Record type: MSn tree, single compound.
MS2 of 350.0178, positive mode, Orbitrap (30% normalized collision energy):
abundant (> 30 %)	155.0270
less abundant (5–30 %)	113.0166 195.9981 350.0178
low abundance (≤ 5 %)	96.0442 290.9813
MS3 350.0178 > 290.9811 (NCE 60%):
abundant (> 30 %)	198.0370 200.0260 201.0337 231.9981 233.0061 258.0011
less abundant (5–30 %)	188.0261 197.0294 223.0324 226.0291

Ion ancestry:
C15H13ClN3OS2+ -(C2H5NO)-> C13H8ClN2S2+
Fragmented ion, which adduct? [M+H]+. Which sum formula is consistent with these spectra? C15H12ClN3OS2. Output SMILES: CC(=O)Nc1nc(CSc2ccnc3cc(Cl)ccc23)cs1. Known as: N-(4-{[(7-chloroquinolin-4-yl)sulfanyl]methyl}-1,3-thiazol-2-yl)acetamide.
